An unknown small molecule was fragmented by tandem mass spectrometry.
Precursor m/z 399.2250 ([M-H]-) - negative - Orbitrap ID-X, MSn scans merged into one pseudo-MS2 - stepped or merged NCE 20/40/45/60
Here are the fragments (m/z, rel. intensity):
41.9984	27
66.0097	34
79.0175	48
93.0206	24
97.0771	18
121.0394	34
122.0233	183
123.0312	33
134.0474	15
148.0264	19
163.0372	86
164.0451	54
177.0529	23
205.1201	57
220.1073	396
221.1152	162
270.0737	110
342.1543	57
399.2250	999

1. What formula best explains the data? C19H28N8O2
2. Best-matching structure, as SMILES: CCCCNc1nc(N)c2[nH]c(=O)n(Cc3ccc(OCCN(C)C)nc3)c2n1
